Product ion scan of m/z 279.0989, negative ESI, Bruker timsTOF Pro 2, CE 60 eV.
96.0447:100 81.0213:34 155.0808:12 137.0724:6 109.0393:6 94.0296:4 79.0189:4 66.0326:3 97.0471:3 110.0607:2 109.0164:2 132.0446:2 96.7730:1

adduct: [M-H]-
neutral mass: 280.1059
formula: C13H16N2O5
smiles: C1(=O)CC(C(=O)NCc2ccc(C(=O)O)o2)CCN1C
